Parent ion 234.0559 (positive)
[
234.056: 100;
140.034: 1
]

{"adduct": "[M+H]+", "formula": "C12H8FNO3", "smiles": "O=C(O)c1ccc(Oc2ccccc2F)nc1", "instrument": "Orbitrap ID-X", "collision_energy": "NCE 20"}
